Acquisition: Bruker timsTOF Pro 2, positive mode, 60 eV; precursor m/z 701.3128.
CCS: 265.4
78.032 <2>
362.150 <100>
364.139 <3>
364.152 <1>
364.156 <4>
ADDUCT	[2M+Na]+
NEUTRAL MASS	339.1617
FORMULA	C16H25N3O3S
NAME	2-tert-butyl-N-[2-(4-hydroxypiperidin-1-yl)-2-oxoethyl]-N-methyl-1,3-thiazole-5-carboxamide
SMILES	CN(CC(=O)N1CCC(O)CC1)C(=O)c1cnc(C(C)(C)C)s1
